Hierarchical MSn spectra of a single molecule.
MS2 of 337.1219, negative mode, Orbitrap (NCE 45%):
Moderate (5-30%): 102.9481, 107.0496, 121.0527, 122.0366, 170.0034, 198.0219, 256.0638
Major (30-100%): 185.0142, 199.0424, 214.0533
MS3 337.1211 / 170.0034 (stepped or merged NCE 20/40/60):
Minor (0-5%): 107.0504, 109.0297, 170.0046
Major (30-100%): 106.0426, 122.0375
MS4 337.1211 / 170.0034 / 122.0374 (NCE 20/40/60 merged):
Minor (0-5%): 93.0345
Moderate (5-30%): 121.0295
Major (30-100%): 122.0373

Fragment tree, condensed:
C16H21N2O4S-, minus C9H15N2O gives C7H6O3S-, minus OS gives C7H6O2-
ADDUCT: [M-H]-
FORMULA: C16H22N2O4S
SMILES: C(NS(=O)(=O)c1ccc(OCC)c(C)c1)C(O)c1cccn1C
